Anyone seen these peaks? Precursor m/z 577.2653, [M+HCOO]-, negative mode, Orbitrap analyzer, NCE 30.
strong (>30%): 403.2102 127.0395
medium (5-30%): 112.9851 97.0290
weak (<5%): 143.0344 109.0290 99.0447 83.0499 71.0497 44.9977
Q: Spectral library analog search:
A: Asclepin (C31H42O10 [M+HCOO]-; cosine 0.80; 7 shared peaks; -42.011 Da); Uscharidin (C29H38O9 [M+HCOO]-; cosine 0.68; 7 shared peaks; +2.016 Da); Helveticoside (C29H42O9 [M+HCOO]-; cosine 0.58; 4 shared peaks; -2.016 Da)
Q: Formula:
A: C29H40O9
Q: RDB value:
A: 10
Q: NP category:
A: Terpenoids / Steroids
Q: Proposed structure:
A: CC1CC(O)C2(O)OC3CC4(C=O)C(CCC5C4CCC4(C)C(C6=CC(=O)OC6)CCC54O)CC3OC2O1
